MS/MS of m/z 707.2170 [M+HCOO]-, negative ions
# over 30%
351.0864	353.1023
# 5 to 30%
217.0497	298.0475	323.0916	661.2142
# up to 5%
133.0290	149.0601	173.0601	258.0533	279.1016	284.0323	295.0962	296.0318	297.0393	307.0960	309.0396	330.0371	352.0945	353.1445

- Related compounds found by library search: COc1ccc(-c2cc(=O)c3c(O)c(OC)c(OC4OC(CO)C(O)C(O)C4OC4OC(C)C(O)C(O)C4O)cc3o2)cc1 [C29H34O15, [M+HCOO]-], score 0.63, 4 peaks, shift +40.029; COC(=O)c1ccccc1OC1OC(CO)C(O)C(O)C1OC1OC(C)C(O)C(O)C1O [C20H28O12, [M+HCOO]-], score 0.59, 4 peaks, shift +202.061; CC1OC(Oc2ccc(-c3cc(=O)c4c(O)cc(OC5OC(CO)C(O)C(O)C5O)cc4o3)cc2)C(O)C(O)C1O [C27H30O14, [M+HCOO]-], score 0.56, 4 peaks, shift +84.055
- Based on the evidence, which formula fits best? C32H38O15
- For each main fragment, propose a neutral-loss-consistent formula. 353.1023 C20H17O6-, 351.0864 C20H15O6-, 323.0916 C19H15O5-
- Class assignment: Phenylpropanoids and polyketides / Flavonoids
- Pathway/superclass/class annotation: Shikimates and Phenylpropanoids; Flavonoids; Flavonols
- Structure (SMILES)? OC1C(O)C(C)OC(Oc2c(-c3ccc(O)cc3)oc3c(CC=C(C)C)c(OC4OC(CO)C(O)C(O)C4O)cc(O)c3c2=O)C1O
- Molecule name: Epimedoside A
- Family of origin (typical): Berberidaceae
- Instrument: Orbitrap ID-X, MSn scans merged into one pseudo-MS2
- Energy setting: merged NCE 15/20/40/60
